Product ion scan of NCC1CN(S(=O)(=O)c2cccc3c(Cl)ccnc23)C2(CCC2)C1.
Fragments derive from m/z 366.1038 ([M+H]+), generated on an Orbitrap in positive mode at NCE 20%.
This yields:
large [above 30% of base peak]: m/z 366.103 [C17H21ClN3O2S+]
medium [5-30%]: m/z 79.054 [C6H7+],107.085 [C8H11+],122.096 [C8H12N+],123.104 [C8H13N+],124.112 [C8H14N+],242.999 [C9H8ClN2O2S+],254.999 [C10H8ClN2O2S+],349.077 [C17H18ClN2O2S+]
small [below 5%]: m/z 81.070 [C6H9+],140.131 [C8H16N2+],269.015 [C11H10ClN2O2S+]
